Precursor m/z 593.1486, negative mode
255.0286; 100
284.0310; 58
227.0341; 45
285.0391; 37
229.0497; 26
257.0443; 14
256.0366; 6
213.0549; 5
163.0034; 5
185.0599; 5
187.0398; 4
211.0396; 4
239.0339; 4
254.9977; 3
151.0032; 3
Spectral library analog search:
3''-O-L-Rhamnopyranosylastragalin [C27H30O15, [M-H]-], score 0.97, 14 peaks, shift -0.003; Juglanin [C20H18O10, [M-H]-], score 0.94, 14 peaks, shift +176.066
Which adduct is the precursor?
[M-H]-
Formula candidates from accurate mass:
C26H29Cl2FN6O5 (-0.3 ppm), C18H28F5N8O5PS (-0.4 ppm), C16H32ClFN10O7S2 (-1.8 ppm), C27H30O15 (-4.4 ppm); 447 CHNOPSFCl formulas within 5 ppm
State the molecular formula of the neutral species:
C27H30O15
Which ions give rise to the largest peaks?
285.0391 C15H9O6-; 284.0310 C15H8O6-; 255.0286 C14H7O5-
List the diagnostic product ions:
151.0032 = flavonoid A-ring RDA ion (1,3A-)
Rings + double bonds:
13
Chemotaxonomic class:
Flavonoid glycosides
Propose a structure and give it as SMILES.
CC1OC(OCC2OC(Oc3c(-c4ccc(O)cc4)oc4cc(O)cc(O)c4c3=O)C(O)C(O)C2O)C(O)C(O)C1O
Reported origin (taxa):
Ginkgo biloba, Camellia sinensis, Prunus avium, among others
Instrument:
Orbitrap ID-X
CE:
NCE 60
